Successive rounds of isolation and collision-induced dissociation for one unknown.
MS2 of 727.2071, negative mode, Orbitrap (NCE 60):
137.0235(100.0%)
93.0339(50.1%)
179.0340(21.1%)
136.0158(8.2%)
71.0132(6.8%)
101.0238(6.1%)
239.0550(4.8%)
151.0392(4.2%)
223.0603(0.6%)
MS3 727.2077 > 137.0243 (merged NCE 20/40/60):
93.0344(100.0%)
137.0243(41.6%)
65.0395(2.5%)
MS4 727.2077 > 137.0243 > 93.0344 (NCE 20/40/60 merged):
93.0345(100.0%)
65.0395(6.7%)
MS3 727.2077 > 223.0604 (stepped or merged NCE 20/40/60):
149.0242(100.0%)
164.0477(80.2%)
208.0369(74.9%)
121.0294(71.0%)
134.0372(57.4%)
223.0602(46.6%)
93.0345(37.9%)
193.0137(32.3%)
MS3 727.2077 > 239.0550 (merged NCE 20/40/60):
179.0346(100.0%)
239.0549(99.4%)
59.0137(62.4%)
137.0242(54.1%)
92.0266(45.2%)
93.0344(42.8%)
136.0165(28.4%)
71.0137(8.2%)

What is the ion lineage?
C32H39O19- -(C25H34O16)-> C7H5O3- -(CO2)-> C6H5O-
C32H39O19- -(C21H28O14)-> C11H11O5-
C32H39O19- -(C21H28O13)-> C11H11O6-
{"adduct": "[M+HCOO]-", "formula": "C31H38O17", "smiles": "COc1cc(C=CC(=O)OC2C(O)C(CO)OC2(CO)OC2OC(COC(=O)c3ccc(O)cc3)C(O)C(O)C2O)cc(OC)c1OC", "name": "Tenuifoliside A"}
